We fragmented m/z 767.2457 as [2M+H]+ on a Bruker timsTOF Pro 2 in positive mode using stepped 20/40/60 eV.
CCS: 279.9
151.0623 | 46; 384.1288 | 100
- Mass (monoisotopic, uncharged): 383.1205
- Anyone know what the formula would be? C16H16F3N5O3
- Rings/DBs: 10
- Propose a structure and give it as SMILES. COC(=O)c1ccc(C(NC(=O)c2nc3n(n2)CCCN3)C(F)(F)F)cc1
